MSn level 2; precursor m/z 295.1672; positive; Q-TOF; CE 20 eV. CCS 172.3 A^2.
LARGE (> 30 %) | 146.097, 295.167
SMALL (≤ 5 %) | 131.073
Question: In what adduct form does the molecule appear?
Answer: [M+H]+
Question: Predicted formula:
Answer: C16H18N6
Question: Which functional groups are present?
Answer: aniline nitrogen, benzene ring, pyrimidine
Question: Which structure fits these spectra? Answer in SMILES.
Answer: Cc1cc(NC2Cc3ccccc3N(C)C2)n2ncnc2n1
